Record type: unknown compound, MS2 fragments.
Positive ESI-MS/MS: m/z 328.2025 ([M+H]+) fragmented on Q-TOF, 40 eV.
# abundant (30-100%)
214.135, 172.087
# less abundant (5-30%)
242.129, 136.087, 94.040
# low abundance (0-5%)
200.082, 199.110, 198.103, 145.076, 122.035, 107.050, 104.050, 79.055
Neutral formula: C19H25N3O2
Proposed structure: CC(C)c1cc(NC(=O)C(OC2CCCC2)c2ccccc2)[nH]n1
